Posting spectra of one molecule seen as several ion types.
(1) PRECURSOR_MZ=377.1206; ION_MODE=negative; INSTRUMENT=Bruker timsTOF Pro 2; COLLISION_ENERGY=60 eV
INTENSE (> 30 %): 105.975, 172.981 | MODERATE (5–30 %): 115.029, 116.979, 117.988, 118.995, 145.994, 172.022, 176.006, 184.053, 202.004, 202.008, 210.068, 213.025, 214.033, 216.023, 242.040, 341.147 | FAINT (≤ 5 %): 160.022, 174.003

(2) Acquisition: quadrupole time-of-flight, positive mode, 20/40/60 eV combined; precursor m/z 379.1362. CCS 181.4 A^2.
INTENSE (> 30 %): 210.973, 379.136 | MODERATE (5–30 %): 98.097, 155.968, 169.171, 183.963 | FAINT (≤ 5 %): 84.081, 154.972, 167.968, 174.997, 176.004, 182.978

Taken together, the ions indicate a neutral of 378.1279 from 377.1206 as [M-H]-; 378.1289 from 379.1362 as [M+H]+.
Formula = C18H23ClN4OS
Fragments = from the [M-H]- precursor, 242.040 C12H8N3OS-; 216.023 C10H6N3OS-; 202.008 C9H4N3OS-; 172.981 C8HN2OS-; 145.994 C7H2N2S-
Smiles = O=C(c1c[nH]nc1-c1ccc(Cl)s1)N1CCC(CN2CCCCC2)C1
